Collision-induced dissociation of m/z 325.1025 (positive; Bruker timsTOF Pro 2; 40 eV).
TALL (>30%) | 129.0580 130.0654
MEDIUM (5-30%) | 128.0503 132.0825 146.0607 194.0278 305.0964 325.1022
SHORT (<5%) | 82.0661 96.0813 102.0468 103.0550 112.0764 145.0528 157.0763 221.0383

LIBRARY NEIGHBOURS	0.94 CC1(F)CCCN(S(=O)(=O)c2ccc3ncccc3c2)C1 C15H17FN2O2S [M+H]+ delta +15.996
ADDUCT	[M+H]+
FORMULA	C15H17FN2O3S
RDBE	8
GROUPS	alcohol, sulfonamide, benzene ring, pyridine, piperidine
SMILES	O=S(=O)(c1cccc2ncccc12)N1CCCC(F)(CO)C1
